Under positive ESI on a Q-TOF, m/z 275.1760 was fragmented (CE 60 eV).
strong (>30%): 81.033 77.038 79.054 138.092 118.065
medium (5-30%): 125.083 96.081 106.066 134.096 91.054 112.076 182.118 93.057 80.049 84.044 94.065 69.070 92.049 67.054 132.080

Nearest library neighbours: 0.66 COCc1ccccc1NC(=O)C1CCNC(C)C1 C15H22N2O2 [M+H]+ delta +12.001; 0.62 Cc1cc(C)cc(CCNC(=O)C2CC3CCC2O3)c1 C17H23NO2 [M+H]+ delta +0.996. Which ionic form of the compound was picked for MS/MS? [M+H]+. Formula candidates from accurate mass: C16H22N2O2 (+2.2 ppm), C14H27O3P (-3.9 ppm), C9H19FN8O (+7.8 ppm); 8 CHNOPSFCl formulas within 10 ppm. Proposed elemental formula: C16H22N2O2. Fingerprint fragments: 77.038 = phenyl. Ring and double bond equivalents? 7. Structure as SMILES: C1C2CCC(O2)C1C(=O)NC(C)CNc1ccccc1. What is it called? N-[1-(phenylamino)propan-2-yl]-7-oxabicyclo[2.2.1]heptane-2-carboxamide.
